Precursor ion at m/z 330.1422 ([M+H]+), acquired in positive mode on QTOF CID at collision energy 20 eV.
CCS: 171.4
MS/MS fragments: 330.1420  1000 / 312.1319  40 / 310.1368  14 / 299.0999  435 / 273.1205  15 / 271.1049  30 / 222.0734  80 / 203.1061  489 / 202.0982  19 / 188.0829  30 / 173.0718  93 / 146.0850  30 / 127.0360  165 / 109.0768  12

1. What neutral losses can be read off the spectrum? CH5N (methylamine) to 299.0999
2. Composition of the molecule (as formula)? C18H17F2N3O
3. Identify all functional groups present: tertiary amine, benzene ring, pyridine, pyrimidine, aryl fluoride
4. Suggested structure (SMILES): c1(CN(C)Cc2ccc(F)c(F)c2)cc(=O)n2cc(C)ccc2n1
